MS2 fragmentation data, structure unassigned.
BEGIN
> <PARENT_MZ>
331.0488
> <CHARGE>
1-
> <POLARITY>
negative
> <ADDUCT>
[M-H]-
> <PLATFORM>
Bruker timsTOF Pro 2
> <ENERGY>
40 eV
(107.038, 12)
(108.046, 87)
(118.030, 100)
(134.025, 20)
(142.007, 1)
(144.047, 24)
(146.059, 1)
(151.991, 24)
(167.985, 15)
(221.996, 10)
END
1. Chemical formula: C16H13ClN2O4
2. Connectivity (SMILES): O=C(CC1Oc2ccccc2NC1=O)Nc1ccc(O)c(Cl)c1
